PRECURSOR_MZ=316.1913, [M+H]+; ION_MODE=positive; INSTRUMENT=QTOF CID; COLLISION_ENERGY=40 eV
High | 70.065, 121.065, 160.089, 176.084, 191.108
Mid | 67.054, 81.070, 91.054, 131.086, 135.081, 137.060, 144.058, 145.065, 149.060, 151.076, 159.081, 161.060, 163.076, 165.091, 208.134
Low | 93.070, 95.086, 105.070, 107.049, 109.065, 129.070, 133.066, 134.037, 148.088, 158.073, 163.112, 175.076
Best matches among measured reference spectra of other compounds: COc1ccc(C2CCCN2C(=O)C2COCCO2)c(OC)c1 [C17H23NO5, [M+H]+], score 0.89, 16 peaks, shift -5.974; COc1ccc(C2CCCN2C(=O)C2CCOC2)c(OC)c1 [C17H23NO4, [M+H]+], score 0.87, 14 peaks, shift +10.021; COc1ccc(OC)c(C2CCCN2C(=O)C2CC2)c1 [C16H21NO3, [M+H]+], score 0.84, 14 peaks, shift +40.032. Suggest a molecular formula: C19H25NO3. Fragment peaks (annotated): 191.108 C12H15O2+; 176.084 C11H12O2+; 161.060 C10H9O2+; 160.089 C11H12O+; 149.060 C9H9O2+; 137.060 C8H9O2+; 121.065 C8H9O+; 70.065 C4H8N+. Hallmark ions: 91.054 = benzyl/tropylium, 70.065 = pyrrolinium (proline/pyrrolidine immonium). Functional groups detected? amide, methoxy, benzene ring, pyrrolidine. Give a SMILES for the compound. C1CC=CC1CC(=O)N1CCCC1c1cc(OC)ccc1OC.
